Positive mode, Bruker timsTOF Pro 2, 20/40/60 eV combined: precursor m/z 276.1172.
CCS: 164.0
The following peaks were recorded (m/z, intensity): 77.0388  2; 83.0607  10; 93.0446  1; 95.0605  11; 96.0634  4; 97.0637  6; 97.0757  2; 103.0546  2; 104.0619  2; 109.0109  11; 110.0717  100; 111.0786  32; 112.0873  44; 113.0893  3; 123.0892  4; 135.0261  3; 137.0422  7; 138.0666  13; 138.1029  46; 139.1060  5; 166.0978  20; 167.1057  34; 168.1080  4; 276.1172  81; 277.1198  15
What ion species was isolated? [M+H]+
Neutral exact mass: 275.1092
Ion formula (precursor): C14H18N3OS+
MS2 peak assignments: 167.1057 C8H13N3O+, 166.0978 C8H12N3O+, 138.1029 C7H12N3+, 112.0873 C5H10N3+, 110.0717 C5H8N3+
m/z 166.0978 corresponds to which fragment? C8H12N3O+
For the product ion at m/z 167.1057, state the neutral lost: C6H5S
Suggest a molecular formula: C14H17N3OS
Count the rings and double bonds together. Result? 8
Which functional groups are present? amide, thioether, benzene ring, pyrazole
Write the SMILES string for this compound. Cc1cc(NC(=O)C(C)Sc2ccccc2)n(C)n1
